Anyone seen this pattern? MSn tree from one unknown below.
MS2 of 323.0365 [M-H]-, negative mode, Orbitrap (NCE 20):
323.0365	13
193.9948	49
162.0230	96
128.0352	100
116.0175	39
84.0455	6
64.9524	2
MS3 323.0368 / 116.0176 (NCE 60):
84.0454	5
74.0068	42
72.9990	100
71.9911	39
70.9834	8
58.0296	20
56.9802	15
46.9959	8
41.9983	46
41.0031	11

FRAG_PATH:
C10H15N2O6S2-, minus C6H9NO5S gives C4H6NOS-
What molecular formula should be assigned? C10H16N2O6S2. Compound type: Carboxylic acids and derivatives / Amino acids, peptides, and analogues. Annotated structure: C(=O)(O)C(CSSCC(NC(C)=O)C(=O)O)NC(C)=O. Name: N,N'-Diacetyl-L-cystine.
